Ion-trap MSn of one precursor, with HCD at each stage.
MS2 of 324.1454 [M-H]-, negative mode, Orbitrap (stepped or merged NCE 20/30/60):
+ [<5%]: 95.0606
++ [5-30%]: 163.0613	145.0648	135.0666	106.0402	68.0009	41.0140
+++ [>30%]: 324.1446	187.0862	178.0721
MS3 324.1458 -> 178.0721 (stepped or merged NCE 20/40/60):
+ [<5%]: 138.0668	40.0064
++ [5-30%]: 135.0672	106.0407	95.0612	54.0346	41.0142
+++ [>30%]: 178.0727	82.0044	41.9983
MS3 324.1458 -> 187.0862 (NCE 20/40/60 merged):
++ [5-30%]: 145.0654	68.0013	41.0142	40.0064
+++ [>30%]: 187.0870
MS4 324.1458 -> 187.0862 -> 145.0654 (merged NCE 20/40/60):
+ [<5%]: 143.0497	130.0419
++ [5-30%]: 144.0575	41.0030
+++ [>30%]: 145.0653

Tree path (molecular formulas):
C17H18N5O2- -(C10H10O)-> C7H8N5O-
Formula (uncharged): C17H19N5O2
Candidate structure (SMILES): Cc1cc(-c2nnc(NC(=O)Cc3ccc(C)c(C)c3)o2)n(C)n1
